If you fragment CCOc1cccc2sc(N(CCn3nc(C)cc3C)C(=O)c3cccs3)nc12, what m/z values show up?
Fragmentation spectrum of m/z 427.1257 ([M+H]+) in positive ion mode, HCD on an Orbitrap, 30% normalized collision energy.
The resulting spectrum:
#m/z;Int.;Ion
110.9899;100;C5H3OS+
331.0570;73;C16H15N2O2S2+
221.0745;10;C11H13N2OS+
123.0917;6;C7H11N2+
136.0217;2;C7H6NS+
